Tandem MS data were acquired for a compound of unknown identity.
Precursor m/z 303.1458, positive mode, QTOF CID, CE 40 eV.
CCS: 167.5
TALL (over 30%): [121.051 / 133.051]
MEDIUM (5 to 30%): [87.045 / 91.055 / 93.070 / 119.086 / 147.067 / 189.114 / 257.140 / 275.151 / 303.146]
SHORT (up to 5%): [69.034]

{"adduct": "[M+H]+", "neutral_mass": "302.1379", "neutral_losses": "CO (carbon monoxide) to 275.151, CH2O2 (formic acid (or H2O + CO)) to 257.140", "formula": "C15H18N4O3", "rdbe": "9", "smiles": "N#Cc1cncnc1N1CCC(C2CCC(C(=O)O)O2)CC1", "name": "(2R,5S)-5-[1-(5-cyanopyrimidin-4-yl)piperidin-4-yl]oxolane-2-carboxylic acid"}
